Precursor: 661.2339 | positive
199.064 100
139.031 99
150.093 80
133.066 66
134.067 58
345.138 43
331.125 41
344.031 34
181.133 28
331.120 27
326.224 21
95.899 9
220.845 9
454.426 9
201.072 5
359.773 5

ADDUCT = [2M+H]+
NEUTRAL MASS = 330.1135
FORMULA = C18H19ClN2O2
RDBE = 10
GROUPS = alcohol, urea, benzene ring, aryl chloride
SMILES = Cc1cc(CNC(=O)NC2c3ccccc3CC2O)ccc1Cl
INSTRUMENT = Bruker timsTOF Pro 2
COLLISION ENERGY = 40 eV
CCS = 243.5
